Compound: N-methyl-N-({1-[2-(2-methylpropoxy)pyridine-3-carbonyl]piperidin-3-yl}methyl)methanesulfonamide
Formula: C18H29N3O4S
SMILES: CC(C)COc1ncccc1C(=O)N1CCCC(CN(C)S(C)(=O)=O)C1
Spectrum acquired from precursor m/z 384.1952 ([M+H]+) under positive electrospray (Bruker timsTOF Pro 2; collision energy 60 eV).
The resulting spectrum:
122.024=1000;
94.029=393;
207.116=190;
98.097=165;
97.089=57;
82.065=46;
66.034=30;
129.139=28
CCS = 183.7
